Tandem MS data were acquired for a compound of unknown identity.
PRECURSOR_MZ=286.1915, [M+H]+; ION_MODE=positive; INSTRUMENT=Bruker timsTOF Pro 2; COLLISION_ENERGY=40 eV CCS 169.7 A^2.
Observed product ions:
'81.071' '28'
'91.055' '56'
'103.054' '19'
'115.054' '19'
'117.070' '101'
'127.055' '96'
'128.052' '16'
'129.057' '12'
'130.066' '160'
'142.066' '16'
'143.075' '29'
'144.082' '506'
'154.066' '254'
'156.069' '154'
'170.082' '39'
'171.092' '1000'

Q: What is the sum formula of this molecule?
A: C17H23N3O
Q: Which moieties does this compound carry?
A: alcohol; secondary amine; benzene ring; pyrazole
Q: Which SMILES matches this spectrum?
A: Cc1cccc(-c2[nH]ncc2CNC2CCC(O)CC2)c1
